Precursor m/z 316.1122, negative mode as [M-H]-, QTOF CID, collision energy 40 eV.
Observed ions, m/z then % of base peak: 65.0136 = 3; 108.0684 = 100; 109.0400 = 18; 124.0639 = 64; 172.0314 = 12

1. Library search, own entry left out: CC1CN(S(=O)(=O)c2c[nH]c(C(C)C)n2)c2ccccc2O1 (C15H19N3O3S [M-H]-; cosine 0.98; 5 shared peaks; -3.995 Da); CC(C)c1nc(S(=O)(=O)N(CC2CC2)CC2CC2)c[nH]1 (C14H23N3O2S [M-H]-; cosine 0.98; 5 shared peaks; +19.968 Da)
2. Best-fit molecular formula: C16H19N3O2S
3. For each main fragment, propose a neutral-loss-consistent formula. 172.0314 C6H8N2O2S-; 108.0684 C6H8N2-; 65.0136 C3HN2-
4. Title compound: 1'-{[2-(propan-2-yl)-1H-imidazol-4-yl]sulfonyl}-1',2'-dihydrospiro[cyclopropane-1,3'-indole]
5. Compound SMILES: CC(C)c1nc(S(=O)(=O)N2CC3(CC3)c3ccccc32)c[nH]1
